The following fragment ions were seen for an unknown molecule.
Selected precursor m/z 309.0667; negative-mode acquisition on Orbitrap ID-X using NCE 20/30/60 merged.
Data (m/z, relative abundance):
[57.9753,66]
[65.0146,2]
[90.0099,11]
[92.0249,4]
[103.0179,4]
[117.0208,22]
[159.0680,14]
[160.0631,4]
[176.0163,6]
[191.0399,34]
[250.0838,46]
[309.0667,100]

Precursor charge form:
[M-H]-
What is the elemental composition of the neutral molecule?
C13H10N8S
In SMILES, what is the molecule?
Cn1c(Sc2ncc(C#N)c(N)n2)nnc1-c1ccncc1
